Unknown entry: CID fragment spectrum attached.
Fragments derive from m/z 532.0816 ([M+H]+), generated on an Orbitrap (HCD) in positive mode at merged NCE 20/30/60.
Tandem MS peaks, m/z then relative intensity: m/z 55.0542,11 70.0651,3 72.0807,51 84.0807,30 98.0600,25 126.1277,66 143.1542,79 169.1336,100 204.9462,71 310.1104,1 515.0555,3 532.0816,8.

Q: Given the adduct [M+H]+, what is the neutral mass? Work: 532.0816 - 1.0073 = 531.0743 Da.
Allowing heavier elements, C20H24BrF2N5O3S fits at -1.5 ppm (RDBE 10).
Fragment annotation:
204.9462 C7H4BrF2+, loss of C13H21N5O3S
169.1336 C9H17N2O+, loss of C11H8BrF2N3O2S
143.1542 C8H19N2+, loss of C12H6BrF2N3O3S
126.1277 C8H16N+, loss of C12H9BrF2N4O3S
98.0600 C5H8NO+, loss of C15H17BrF2N4O2S
84.0807 C5H10N+, loss of C15H15BrF2N4O3S
72.0807 C4H10N+, loss of C16H15BrF2N4O3S
70.0651 C4H8N+, loss of C16H17BrF2N4O3S; pyrrolinium (proline/pyrrolidine immonium)
55.0542 C4H7+, loss of C16H18BrF2N5O3S
Structural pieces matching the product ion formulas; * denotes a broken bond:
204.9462 *Cc1c(F)cc(Br)cc1F
169.1336 *C(=O)NCCCCN1CCCC1
143.1542 *NCCCCN1CCCC1
126.1277 *CCCCN1CCCC1
Structural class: Thiazoles
Correct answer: NC(=O)c1c(OCc2c(F)cc(Br)cc2F)nsc1NC(=O)NCCCCN1CCCC1 with formula C20H24BrF2N5O3S
